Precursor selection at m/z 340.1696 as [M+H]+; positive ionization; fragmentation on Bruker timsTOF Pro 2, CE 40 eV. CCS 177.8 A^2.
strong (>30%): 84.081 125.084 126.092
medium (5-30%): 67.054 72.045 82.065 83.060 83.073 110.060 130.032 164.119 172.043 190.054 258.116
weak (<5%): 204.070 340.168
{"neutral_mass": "339.1617", "precursor_ion": "C16H26N3O3S+", "fragments": "126.092 C7H12NO+, 125.084 C7H11NO+, 110.060 C6H8NO+, 84.081 C5H10N+, 83.060 C4H7N2+", "diagnostic_ions": "84.081 = tetrahydropyridinium (piperidine type)", "formula": "C16H25N3O3S", "rdbe": "6", "groups": "amide; piperidine; imidazole", "smiles": "Cc1nccn1C1CCCN(C(=O)CS(=O)(=O)C2CCCC2)C1"}
